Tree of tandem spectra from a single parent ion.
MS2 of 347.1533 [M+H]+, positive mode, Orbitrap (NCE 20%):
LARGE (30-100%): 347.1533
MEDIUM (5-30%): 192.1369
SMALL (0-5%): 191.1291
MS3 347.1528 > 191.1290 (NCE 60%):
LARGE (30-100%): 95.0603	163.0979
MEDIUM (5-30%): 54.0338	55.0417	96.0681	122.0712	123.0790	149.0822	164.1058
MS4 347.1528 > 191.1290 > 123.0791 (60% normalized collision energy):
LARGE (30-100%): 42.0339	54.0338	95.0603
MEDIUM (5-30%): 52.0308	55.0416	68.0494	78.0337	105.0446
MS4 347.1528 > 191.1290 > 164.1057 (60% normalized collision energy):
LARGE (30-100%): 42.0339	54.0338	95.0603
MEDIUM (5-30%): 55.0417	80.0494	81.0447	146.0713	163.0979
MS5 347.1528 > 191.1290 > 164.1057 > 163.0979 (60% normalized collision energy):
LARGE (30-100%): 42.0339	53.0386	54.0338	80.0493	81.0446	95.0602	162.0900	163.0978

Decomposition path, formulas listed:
C17H23N4O2S+ -(C7H8O2S)-> C10H15N4+ -(C4H6N)-> C6H9N3+
C17H23N4O2S+ -(C7H8O2S)-> C10H15N4+ -(C2H3)-> C8H12N4+ -(H)-> C8H11N4+
1. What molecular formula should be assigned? C17H22N4O2S
2. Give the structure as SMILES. Cc1ccc(S(=O)(=O)Nc2c(C)nc(N3CCCC3)nc2C)cc1
